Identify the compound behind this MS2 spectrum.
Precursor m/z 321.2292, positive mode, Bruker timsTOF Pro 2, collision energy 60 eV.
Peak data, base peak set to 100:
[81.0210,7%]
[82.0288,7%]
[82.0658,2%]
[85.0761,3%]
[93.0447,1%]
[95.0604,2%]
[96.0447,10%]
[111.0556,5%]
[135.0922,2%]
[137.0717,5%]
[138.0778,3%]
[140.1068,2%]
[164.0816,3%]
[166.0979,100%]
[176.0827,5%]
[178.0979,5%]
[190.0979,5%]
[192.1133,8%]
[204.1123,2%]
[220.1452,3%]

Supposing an [M+H]+ ion, M works out to 321.2292 - 1.0073 = 320.2219 Da.
Entry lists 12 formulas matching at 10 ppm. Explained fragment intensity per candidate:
C17H28N4O2 +2.2 ppm, 97%
C12H29ClN8 +4.8 ppm, 76%
C15H27F3N4 +9.8 ppm, 75%
Fragment-based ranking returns C17H28N4O2; error = +2.2 ppm, RDBE = 6.
Explaining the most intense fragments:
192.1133 C10H14N3O+, loss of C7H15NO
190.0979 C10H12N3O+, loss of C7H17NO
178.0979 C9H12N3O+, loss of C8H17NO
176.0827 C9H10N3O+, loss of C8H19NO
166.0979 C8H12N3O+, loss of C9H17NO
137.0717 C7H9N2O+, loss of C10H20N2O
96.0447 C5H6NO+, loss of C12H23N3O
82.0288 C4H4NO+, loss of C13H25N3O
Output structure COc1nc(C)nc(N2CCC(N3CCOC(C)C3)CC2)c1C, formula C17H28N4O2.
The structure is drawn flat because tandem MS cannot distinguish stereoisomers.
